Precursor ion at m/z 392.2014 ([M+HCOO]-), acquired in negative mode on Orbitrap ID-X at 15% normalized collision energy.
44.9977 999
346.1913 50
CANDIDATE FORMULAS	C19H29N3OS (+0.2 ppm), C11H25N9O4 (+0.7 ppm), C17H31FNO3P (+1.8 ppm), C14H29F4N3S (+3.9 ppm), C24H26FN (-5.0 ppm); 15 CHNOPSFCl formulas within 5 ppm
FORMULA	C19H29N3OS
SMILES	Cc1cc(N2CCC(CNC(=O)CSC3CCCC3)CC2)ccn1
